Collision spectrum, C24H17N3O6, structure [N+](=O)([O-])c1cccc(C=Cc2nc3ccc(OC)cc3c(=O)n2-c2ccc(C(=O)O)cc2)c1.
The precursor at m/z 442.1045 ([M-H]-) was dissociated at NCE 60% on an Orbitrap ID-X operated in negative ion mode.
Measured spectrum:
# MZ | I(rel) | Annotation
382.082 | 30 | C22H12N3O4-
368.079 | 32 | C22H12N2O4-
352.084 | 17 | 
351.076 | 32 | 
336.089 | 80 | 
335.081 | 57 | C22H11N2O2-
324.090 | 28 | 
307.087 | 22 | 
261.066 | 100 | C16H9N2O2-
247.050 | 16 | 
45.993 | 37 | NO2-
